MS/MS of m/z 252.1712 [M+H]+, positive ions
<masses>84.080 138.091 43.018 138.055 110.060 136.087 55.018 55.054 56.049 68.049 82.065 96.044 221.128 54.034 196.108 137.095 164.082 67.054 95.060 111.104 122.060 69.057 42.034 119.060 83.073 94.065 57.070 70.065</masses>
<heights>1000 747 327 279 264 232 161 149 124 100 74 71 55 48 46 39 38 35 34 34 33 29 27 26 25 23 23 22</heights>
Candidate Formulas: C13H21N3O2 (+2.2 ppm), C10H22FN3O3 (-2.4 ppm), C11H26NO3P (-4.4 ppm)
Formula: C13H21N3O2
Smiles: CNCC1CCCN1C(=O)CCc1cc(C)on1
Instrument: Orbitrap ID-X
Collision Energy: 60% (normalized)
